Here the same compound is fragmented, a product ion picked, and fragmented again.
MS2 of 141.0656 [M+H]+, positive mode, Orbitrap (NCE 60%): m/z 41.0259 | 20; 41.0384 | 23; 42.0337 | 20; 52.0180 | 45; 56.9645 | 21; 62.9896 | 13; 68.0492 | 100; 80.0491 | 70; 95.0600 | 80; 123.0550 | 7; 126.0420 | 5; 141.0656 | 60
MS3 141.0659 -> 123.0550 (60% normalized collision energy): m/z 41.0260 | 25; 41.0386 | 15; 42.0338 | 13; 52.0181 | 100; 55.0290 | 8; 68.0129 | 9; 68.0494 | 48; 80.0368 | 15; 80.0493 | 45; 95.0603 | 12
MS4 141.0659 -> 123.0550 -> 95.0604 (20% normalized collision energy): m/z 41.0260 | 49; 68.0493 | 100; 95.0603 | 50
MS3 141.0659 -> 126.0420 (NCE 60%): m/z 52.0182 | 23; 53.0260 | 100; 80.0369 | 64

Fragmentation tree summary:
C6H9N2O2+ -(H2O)-> C6H7N2O+ -(CO)-> C5H7N2+
C6H9N2O2+ -(CH3)-> C5H6N2O2+
Give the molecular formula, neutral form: C6H8N2O2
Suggested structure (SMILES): CCc1ncc(C(=O)O)[nH]1
